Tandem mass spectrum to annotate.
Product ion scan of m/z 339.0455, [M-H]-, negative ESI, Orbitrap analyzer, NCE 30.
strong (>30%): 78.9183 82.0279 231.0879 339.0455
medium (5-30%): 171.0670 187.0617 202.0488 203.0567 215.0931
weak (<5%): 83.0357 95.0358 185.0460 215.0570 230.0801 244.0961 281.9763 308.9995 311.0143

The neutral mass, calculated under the [M-H]- assumption, is 339.0455 + 1.0073 = 340.0528 Da.
Elemental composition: C13H17BrN4O2, -2.1 ppm, RDBE 7.
The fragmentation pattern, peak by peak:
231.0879 C11H11N4O2-, loss of C2H5Br
215.0931 C11H11N4O-, loss of C2H5BrO
95.0358 C3H3N4-, loss of C10H13BrO2
82.0279 C2H2N4-, loss of C11H14BrO2
78.9183 Br-, loss of C13H16N4O2; bromide
Candidate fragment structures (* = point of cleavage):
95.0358 *CNc1ncn[nH]1
82.0279 *Nc1ncn[nH]1
Top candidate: N-(3-bromo-4,5-diethoxybenzyl)-1H-1,2,4-triazol-3-amine, C13H17BrN4O2, SMILES CCOc1cc(CNc2ncn[nH]2)cc(Br)c1OCC
